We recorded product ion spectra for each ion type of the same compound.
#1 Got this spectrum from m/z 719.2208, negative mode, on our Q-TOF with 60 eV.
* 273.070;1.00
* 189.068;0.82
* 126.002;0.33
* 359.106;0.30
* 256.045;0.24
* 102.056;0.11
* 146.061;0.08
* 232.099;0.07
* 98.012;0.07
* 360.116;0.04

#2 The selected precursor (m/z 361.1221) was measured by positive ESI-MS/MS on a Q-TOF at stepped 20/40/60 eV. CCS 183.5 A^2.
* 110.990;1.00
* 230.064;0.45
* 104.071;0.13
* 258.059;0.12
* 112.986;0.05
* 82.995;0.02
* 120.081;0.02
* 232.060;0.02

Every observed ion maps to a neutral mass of 360.1140 from 719.2208 as [2M-H]-, 360.1148 from 361.1221 as [M+H]+.
What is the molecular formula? C18H20N2O4S
Which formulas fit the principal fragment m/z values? from the [M+H]+ precursor, 258.059 C14H12NO2S+, 230.064 C13H12NOS+, 110.990 C5H3OS+, 104.071 C4H10NO2+
Give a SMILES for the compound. CC(CC(=O)O)NC(=O)C(Cc1ccccc1)NC(=O)c1cccs1
